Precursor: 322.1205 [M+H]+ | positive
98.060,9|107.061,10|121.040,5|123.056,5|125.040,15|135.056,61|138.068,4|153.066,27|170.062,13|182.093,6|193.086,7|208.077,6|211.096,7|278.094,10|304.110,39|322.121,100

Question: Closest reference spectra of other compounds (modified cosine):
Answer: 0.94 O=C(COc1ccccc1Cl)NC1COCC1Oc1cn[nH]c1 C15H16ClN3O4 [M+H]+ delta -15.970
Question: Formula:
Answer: C15H16FN3O4
Question: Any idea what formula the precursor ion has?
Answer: C15H17FN3O4+
Question: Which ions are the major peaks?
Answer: 304.110 C15H15FN3O3+, 278.094 C13H13FN3O3+, 170.062 C8H9FNO2+, 153.066 C7H9N2O2+, 125.040 C7H6FO+
Question: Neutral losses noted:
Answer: H2O (water) to 304.110
Question: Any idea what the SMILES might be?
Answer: O=C(COc1ccccc1F)NC1COCC1Oc1cn[nH]c1
Question: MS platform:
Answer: Bruker timsTOF Pro 2
Question: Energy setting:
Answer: 20 eV
Question: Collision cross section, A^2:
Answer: 171.6
